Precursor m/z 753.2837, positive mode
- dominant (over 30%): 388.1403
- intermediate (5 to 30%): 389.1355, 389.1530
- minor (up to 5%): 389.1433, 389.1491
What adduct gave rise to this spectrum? [2M+Na]+. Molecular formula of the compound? C19H19N5O3. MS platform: Bruker timsTOF Pro 2. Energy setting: 20 eV. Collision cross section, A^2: 271.5.
